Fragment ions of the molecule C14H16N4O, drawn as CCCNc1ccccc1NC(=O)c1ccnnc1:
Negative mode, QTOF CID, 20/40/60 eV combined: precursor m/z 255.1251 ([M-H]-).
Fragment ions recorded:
|mass/charge|relative abundance (%)|
|-----|-----|
|79.029|51|
|117.045|4|
|132.033|16|
|133.040|34|
|145.077|5|
|175.087|100|
|209.108|2|
|255.125|81|
Collision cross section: 171.9
